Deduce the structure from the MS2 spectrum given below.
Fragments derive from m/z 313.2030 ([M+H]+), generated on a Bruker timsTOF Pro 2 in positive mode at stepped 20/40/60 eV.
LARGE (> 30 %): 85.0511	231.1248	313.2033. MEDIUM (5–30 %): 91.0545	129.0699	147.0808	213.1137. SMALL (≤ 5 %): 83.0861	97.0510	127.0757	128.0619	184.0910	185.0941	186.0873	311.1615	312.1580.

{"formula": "C18H24N4O", "smiles": "O=C(CCCc1ccccc1)Nc1ncn(C2CCCCC2)n1"}
